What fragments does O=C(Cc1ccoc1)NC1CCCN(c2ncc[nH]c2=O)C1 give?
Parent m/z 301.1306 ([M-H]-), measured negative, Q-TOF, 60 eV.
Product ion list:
large [above 30% of base peak] at m/z 109.0281 [C6H5O2-]; 110.0355 [C4H4N3O-]; 122.0368 [C5H4N3O-]; 193.1086 [C9H13N4O-].
medium [5-30%] at m/z 81.0330 [C5H5O-]; 83.0247; 148.0519 [C7H6N3O-]; 176.0819 [C9H10N3O-].
Ion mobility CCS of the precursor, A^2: 170.2
